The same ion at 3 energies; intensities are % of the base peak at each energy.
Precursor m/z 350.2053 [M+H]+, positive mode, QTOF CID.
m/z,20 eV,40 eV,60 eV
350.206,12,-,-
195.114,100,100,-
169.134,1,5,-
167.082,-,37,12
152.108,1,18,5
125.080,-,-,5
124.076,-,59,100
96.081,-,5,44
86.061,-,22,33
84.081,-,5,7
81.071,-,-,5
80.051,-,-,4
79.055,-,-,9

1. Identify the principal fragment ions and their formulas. 195.114 C10H15N2O2+; 167.082 C8H11N2O2+; 152.108 C9H14NO+; 96.081 C6H10N+; 86.061 C4H8NO+
2. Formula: C16H26F3N3O2
3. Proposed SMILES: CCC(C)C(NC(=O)N1CCC(N2CCCC2=O)CC1)C(F)(F)F
